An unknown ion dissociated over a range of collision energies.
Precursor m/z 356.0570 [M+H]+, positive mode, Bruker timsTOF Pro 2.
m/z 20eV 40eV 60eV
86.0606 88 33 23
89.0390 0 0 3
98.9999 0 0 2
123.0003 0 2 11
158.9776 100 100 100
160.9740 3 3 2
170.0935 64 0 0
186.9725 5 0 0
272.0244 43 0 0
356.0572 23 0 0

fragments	272.0244 C12H12Cl2NO2+; 170.0935 C7H12N3O2+; 158.9776 C7H5Cl2+; 123.0003 C7H4Cl+; 86.0606 C4H8NO+
formula	C15H15Cl2N3O3
smiles	Cc1noc(C2COCCN2C(=O)Cc2c(Cl)cccc2Cl)n1
